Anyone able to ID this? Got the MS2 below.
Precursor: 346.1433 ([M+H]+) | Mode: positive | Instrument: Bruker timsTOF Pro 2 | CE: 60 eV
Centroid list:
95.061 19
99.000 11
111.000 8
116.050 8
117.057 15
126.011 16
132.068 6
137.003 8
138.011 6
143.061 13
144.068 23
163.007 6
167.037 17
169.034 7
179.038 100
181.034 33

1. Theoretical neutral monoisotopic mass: 345.1356
2. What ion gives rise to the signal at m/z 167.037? C8H8ClN2+
3. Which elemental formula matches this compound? C17H20ClN5O
4. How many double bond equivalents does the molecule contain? 10
5. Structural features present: secondary amine, benzene ring, imidazole, pyrazole, aryl chloride
6. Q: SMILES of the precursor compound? Cn1nccc1C1OCCC1NCc1nc2ccc(Cl)cc2n1C
